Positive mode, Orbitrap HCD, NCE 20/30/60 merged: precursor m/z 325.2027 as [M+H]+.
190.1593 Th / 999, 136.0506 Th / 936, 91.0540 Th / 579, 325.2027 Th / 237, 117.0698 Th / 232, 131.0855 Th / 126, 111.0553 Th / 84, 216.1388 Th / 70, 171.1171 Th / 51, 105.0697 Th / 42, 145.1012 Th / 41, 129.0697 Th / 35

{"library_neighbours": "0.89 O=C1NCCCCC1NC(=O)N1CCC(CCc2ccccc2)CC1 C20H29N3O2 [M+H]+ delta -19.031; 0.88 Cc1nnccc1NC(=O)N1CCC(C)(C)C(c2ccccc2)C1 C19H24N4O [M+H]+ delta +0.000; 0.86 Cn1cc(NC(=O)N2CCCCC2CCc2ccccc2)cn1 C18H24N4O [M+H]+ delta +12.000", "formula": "C19H24N4O", "fragments": "190.1593 C13H20N+, 136.0506 C6H6N3O+, 131.0855 C10H11+, 117.0698 C9H9+, 91.0540 C7H7+", "diagnostic_ions": "91.0540 = benzyl/tropylium", "groups": "urea, benzene ring, piperidine", "smiles": "Cc1nnccc1NC(=O)N1CCC(CCc2ccccc2)CC1"}
